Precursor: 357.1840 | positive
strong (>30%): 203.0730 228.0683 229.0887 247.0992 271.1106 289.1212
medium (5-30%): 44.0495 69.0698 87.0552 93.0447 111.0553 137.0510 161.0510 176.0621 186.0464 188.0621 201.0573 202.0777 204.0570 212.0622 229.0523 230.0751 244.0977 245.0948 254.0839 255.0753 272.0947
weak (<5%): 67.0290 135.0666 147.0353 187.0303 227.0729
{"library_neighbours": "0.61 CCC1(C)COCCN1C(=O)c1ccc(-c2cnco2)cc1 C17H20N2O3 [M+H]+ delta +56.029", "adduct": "[M+H]+", "candidate_formulas": "C18H21FN6O (+1.8 ppm), C17H34ClFS2 (-2.0 ppm), C17H25F5O2 (-2.1 ppm), C10H22F6N6O (+2.2 ppm); 30 CHNOPSFCl formulas within 5 ppm", "formula": "C18H21FN6O", "smiles": "OCCNc1nc(NC2CCCC2)nc2c1cnn2-c1ccc(F)cc1", "instrument": "Orbitrap ID-X", "collision_energy": "60% (normalized)"}
